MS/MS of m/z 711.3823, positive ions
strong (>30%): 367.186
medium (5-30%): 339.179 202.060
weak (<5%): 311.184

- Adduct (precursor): [2M+Na]+
- Calc. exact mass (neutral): 344.1961
- Top-ranked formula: C17H24N6O2
- Write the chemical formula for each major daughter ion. 367.186 C17H24N6NaO2+
- Identify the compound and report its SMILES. Cc1nnc(Cn2nnc(C(=O)NCCC3CC4CCC3C4)c2C)o1
- Which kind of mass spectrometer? Bruker timsTOF Pro 2
- Energy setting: 40 eV
- Collision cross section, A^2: 264.6
